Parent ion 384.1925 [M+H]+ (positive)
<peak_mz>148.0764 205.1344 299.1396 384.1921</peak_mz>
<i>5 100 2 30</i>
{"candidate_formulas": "C21H25N3O4 (+1.9 ppm), C19H27F2N3OS (+2.4 ppm), C14H27F6N3S (+5.8 ppm); 69 CHNOPSFCl formulas within 10 ppm", "formula": "C21H25N3O4", "fragments": "205.1344 C12H17N2O+; 148.0764 C9H10NO+", "smiles": "CNC(=O)c1ccc(CN(C)C(C)C(=O)Nc2ccc3c(c2)OCCO3)cc1", "instrument": "Bruker timsTOF Pro 2", "collision_energy": "20 eV", "ccs": "200.7"}
